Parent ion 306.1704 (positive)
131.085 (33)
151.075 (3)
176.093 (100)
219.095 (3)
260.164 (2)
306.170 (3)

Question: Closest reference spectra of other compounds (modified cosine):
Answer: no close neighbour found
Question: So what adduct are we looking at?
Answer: [M+H]+
Question: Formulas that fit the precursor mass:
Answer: C14H24FNO5 (-2.4 ppm), C18H19N5 (-3.0 ppm), C11H24N5O3P (+4.7 ppm); 8 CHNOPSFCl formulas within 5 ppm
Question: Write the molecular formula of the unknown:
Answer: C18H19N5
Question: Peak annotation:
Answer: 176.093 C8H10N5+, 131.085 C10H11+
Question: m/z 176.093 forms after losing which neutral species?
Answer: C10H10
Question: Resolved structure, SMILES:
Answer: c1ccc2c(c1)CCCC2Nc1ncnc2c1ncn2C1CC1
Question: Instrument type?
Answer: Orbitrap ID-X
Question: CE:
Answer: NCE 30
